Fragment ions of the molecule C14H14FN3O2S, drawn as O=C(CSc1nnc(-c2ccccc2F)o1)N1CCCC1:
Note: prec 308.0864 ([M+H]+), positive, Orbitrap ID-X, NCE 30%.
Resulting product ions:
dominant: m/z 72.0807, 144.0477, 177.0460
intermediate: m/z 98.0600, 102.0371, 112.0757, 116.0528, 121.0448, 123.0241, 165.0459, 187.0536, 237.0130
